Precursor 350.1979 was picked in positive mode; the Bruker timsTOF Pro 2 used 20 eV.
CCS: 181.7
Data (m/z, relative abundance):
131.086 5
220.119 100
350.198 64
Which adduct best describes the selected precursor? [M+H]+. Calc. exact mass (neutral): 349.1903. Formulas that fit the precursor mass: C20H23N5O (+1.0 ppm), C12H24F5N5O (+1.5 ppm), C16H29ClFN3O2 (-7.5 ppm), C17H33ClNO2P (-8.9 ppm); 31 CHNOPSFCl formulas within 10 ppm. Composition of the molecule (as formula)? C20H23N5O. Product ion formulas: 220.119 C10H14N5O+, 131.086 C10H11+. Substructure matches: amide; benzene ring; imidazole; pyrazole. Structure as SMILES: C1CCc2ccccc2C1n1nccc1NC(=O)CCc1cncn1C.
